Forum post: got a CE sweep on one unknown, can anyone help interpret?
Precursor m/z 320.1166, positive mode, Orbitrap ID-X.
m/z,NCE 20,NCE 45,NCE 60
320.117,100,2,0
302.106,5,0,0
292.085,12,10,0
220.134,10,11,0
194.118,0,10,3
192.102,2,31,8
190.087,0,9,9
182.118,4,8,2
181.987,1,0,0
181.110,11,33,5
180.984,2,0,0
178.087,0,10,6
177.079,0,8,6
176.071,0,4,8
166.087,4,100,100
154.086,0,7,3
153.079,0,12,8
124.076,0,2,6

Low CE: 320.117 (C13H22NO6S+) most intense. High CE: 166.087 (C9H12NO2+) most intense.
{"adduct": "[M+H]+", "fragments": "292.085 C11H18NO6S+, 220.134 C13H18NO2+, 192.102 C11H14NO2+, 181.110 C10H15NO2+, 178.087 C10H12NO2+, 166.087 C9H12NO2+, 153.079 C8H11NO2+", "formula": "C13H21NO6S", "name": "DAOS", "smiles": "C(C)N(CC(O)CS(=O)(=O)O)c1cc(OC)cc(OC)c1"}
